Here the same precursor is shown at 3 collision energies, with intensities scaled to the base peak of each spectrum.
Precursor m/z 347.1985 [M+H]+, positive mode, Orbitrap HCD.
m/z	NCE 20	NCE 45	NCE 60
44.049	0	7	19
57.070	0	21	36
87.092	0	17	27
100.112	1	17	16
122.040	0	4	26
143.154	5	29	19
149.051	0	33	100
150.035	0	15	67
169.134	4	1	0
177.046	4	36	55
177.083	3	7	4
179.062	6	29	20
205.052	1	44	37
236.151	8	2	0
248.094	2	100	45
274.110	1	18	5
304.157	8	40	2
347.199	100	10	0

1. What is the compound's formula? C17H23FN6O
2. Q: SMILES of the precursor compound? CC(C)CN1CCN(C(=O)c2n[nH]nc2Nc2ccccc2F)CC1
3. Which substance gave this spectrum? {5-[(2-fluorophenyl)amino]-1H-1,2,3-triazol-4-yl}[4-(2-methylpropyl)piperazin-1-yl]methanone
